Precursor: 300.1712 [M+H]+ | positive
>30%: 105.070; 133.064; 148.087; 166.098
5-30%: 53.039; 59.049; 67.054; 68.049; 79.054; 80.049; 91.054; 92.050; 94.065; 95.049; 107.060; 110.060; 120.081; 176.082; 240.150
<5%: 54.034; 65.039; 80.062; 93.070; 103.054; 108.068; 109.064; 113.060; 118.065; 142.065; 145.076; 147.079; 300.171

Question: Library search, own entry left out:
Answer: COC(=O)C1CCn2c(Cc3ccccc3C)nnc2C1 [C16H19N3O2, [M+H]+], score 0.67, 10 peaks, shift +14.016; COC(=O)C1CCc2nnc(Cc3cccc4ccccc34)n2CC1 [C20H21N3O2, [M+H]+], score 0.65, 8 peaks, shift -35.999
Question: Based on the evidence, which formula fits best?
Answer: C17H21N3O2
Question: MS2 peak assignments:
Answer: 240.150 C15H18N3+, 166.098 C8H12N3O+, 148.087 C8H10N3+, 133.064 C7H7N3+, 107.060 C6H7N2+, 105.070 C8H9+, 79.054 C6H7+, 67.054 C5H7+
Question: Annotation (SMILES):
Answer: C1Cc2nnc(Cc3ccccc3C)n2CCC1C(=O)OC
Question: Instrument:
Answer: Orbitrap ID-X
Question: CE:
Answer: NCE 60%
